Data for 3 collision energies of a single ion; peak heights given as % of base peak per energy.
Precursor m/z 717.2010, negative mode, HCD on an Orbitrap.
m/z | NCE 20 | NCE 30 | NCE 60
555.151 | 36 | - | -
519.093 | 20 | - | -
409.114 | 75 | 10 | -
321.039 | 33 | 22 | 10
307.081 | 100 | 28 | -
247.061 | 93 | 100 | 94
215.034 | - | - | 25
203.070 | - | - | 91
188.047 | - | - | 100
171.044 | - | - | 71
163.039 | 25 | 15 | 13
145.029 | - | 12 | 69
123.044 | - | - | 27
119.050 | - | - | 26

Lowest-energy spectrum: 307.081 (C15H15O7-) on top. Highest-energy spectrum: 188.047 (C11H8O3-) on top.
Adduct: [M-H]-
Formula: C34H38O17
Name: Aloenin B
Smiles: COc1cc(-c2c(C)cc(OC3OC(CO)C(O)C(O)C3O)cc2OC2OC(CO)C(O)C(O)C2OC(=O)C=Cc2ccc(O)cc2)oc(=O)c1
Main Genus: Aloe
